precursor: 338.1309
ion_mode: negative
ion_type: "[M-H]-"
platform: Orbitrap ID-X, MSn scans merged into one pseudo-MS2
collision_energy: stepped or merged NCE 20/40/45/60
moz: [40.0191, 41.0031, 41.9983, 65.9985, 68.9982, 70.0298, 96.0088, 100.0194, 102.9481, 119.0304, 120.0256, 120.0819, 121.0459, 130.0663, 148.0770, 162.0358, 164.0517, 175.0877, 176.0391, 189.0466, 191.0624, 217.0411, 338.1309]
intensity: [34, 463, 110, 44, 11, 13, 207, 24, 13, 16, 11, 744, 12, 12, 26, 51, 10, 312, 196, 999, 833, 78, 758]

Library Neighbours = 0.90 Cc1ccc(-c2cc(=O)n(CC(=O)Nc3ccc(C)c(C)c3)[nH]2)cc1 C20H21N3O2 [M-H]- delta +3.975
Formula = C19H18FN3O2
Fragments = 191.0624 C10H8FN2O-, 189.0466 C10H6FN2O-, 175.0877 C10H11N2O-, 120.0819 C8H10N-, 41.0031 C2HO-
Diagnostic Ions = 41.9983 = cyanate
Rdbe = 12
Groups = amide; benzene ring; pyrazole; aryl fluoride
Smiles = Cc1ccc(C)c(NC(=O)Cn2[nH]c(-c3ccc(F)cc3)cc2=O)c1
Name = N-(2,5-DIMETHYLPHENYL)-2-[3-(4-FLUOROPHENYL)-5-OXO-2,5-DIHYDRO-1H-PYRAZOL-1-YL]ACETAMIDE
